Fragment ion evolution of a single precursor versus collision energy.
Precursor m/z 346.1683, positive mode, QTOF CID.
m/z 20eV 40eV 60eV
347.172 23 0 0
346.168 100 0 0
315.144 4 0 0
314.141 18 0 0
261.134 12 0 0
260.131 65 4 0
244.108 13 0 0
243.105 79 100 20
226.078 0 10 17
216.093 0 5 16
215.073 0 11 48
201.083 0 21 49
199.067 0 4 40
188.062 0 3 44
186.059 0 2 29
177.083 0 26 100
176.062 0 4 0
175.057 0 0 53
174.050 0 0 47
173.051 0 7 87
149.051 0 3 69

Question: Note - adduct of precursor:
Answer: [M+H]+
Question: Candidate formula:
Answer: C17H20FN5O2
Question: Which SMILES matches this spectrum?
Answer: COCCC(=O)NCCCc1nn(-c2ccc(F)cc2)c(N)c1C#N
